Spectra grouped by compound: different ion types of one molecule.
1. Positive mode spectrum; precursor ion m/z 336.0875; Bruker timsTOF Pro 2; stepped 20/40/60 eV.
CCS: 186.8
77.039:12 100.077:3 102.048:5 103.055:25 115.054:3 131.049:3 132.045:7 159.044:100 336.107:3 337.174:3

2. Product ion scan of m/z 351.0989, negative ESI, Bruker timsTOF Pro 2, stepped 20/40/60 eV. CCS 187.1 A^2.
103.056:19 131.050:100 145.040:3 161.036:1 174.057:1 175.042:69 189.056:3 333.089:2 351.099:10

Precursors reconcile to 352.1068 from 336.0875 as [M+H-NH3]+, 352.1062 from 351.0989 as [M-H]-.
{"formula": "C19H16N2O5", "fragments": "from the [M-H]- precursor, 189.056 C11H9O3-, 131.050 C9H7O-, 103.056 C8H7-", "smiles": "Cc1c(C(=O)OCC(=O)Nc2ccccc2C(N)=O)oc2ccccc12", "name": "[(2-carbamoylphenyl)carbamoyl]methyl 3-methyl-1-benzofuran-2-carboxylate"}
